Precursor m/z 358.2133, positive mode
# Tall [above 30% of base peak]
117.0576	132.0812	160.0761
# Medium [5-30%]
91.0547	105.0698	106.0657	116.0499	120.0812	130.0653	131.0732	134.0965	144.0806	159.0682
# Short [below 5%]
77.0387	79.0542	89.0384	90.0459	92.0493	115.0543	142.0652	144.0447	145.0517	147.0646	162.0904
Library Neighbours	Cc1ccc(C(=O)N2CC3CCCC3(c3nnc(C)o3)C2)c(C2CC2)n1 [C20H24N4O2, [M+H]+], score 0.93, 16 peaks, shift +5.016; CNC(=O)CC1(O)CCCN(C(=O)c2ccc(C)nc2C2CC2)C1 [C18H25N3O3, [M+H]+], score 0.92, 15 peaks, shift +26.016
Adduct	[M+H]+
Neutral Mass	357.2052
Formula	C20H27N3O3
Smiles	Cc1ccc(C(=O)N2CCC(C3CCC(C(N)=O)O3)CC2)c(C2CC2)n1
Instrument	Bruker timsTOF Pro 2
Collision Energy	60 eV
Ccs	186.8
